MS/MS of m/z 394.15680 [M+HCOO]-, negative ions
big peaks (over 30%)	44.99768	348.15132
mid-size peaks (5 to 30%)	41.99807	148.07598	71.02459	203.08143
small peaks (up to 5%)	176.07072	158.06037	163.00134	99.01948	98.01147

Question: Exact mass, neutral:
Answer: 349.1602
Question: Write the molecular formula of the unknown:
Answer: C18H21F2N3O2
Question: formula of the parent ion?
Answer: C19H22F2N3O4-
Question: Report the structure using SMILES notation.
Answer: O=C(CCc1ccccc1)NCc1nc(C2CCC(F)(F)CC2)no1
Question: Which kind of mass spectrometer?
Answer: Orbitrap ID-X, MSn scans merged into one pseudo-MS2
Question: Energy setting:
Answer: merged NCE 15/20/40/60
